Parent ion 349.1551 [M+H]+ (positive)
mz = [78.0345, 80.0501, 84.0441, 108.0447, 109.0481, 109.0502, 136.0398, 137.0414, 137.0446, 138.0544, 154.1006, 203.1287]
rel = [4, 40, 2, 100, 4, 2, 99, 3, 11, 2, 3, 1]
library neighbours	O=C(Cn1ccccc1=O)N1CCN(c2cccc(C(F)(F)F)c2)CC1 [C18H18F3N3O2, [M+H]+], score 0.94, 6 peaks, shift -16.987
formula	C21H20N2O3
rdbe	13
smiles	O=C(Cn1ccccc1=O)NCCOc1ccccc1-c1ccccc1
instrument	Bruker timsTOF Pro 2
collision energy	40 eV
ccs	259.9
